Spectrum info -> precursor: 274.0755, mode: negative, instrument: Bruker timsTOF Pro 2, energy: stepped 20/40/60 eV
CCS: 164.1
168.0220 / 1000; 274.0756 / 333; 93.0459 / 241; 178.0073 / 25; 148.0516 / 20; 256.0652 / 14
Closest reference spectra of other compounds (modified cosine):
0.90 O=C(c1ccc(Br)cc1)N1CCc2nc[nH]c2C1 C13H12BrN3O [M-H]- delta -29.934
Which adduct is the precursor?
[M-H]-
Candidate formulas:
C9H11F2N5O3 (-0.8 ppm), C14H14ClN3O (+0.9 ppm), C6H18ClN5O3S (+3.2 ppm), C9H14ClF4N3 (+5.6 ppm); 33 CHNOPSFCl formulas within 10 ppm
Provide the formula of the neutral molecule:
C14H14ClN3O
Degree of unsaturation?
9
Structure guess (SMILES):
Cc1ccc(Cl)cc1C(=O)N1CCc2nc[nH]c2C1
